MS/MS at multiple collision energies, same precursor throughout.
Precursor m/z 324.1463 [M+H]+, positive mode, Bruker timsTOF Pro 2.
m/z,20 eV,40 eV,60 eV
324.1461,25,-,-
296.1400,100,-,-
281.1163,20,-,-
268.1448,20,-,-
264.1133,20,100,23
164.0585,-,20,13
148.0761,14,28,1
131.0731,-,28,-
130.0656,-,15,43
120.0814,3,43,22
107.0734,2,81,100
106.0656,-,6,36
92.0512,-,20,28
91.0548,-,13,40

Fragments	106.0656 C7H8N+, 92.0512 C6H6N+, 91.0548 C7H7+
Formula	C17H17N5O2
Smiles	COc1ccc(C)nc1NC(=O)c1cn(-c2cccc(C)c2)nn1
Name	N-(3-methoxy-6-methylpyridin-2-yl)-1-(3-methylphenyl)-1H-1,2,3-triazole-4-carboxamide
